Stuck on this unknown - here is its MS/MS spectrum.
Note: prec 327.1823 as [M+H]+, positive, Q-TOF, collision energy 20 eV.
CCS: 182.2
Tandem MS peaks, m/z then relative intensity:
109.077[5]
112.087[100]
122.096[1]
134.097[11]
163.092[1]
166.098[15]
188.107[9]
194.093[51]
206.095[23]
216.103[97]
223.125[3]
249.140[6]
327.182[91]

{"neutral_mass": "326.1743", "fragments": "216.103 C13H14NO2+; 194.093 C9H12N3O2+; 166.098 C8H12N3O+; 134.097 C9H12N+; 112.087 C5H10N3+", "formula": "C18H22N4O2", "groups": "amide; lactam; benzene ring; pyrazole", "smiles": "Cc1cccc(N2CC(C(=O)Nc3[nH]nc(C)c3C)CC2=O)c1C", "name": "N-(3,4-dimethyl-1H-pyrazol-5-yl)-1-(2,3-dimethylphenyl)-5-oxopyrrolidine-3-carboxamide"}
